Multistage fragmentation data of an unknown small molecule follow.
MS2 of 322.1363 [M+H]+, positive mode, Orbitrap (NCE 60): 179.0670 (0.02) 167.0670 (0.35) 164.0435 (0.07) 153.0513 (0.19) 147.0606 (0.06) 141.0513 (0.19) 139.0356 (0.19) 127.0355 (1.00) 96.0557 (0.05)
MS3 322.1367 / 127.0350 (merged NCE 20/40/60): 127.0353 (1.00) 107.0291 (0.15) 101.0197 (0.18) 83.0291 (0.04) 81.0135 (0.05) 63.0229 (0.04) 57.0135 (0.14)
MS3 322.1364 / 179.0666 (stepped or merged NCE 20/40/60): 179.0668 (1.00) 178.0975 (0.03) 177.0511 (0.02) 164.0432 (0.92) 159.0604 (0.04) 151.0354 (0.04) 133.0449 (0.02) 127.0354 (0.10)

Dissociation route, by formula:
C16H18F2N3O2+, minus C9H13N3O2 gives C7H5F2+
C16H18F2N3O2+, minus C5H9N3O2 gives C11H9F2+
State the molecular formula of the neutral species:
C16H17F2N3O2
2D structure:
Cn1cc(NC(=O)C2(c3ccc(F)cc3F)CCOCC2)cn1
